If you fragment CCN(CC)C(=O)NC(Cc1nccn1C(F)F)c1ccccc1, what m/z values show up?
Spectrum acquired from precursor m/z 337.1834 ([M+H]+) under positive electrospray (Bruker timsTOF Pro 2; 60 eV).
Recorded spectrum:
mz,RA,Ion
103.055,5,
115.055,3,
130.066,5,
144.081,2,
156.069,8,
169.077,26,
171.092,100,
221.090,18,C12H11F2N2+
